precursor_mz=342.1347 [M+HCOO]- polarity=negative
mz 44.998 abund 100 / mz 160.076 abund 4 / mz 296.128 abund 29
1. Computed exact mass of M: 297.1365
2. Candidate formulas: C18H19NO3 (0.0 ppm), C11H19N7OS (-2.3 ppm), C11H25ClN3O2P (-2.7 ppm), C13H20ClN5O (+2.9 ppm), C13H19F4NO2 (+4.4 ppm); 15 CHNOPSFCl formulas within 5 ppm
3. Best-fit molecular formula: C18H19NO3
4. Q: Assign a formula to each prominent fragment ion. 296.128 C18H18NO3-, 160.076 C10H10NO-
5. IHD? 10
6. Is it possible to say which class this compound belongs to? Phenylpropanoids and polyketides > Cinnamic acids and derivatives > Cinnamic acid amides
7. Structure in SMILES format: COc1ccc(C(O)CNC(=O)C=Cc2ccccc2)cc1
8. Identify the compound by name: (-)-aegeline
9. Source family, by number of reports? Rutaceae
10. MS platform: Orbitrap ID-X
11. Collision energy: stepped or merged NCE 15/20/60
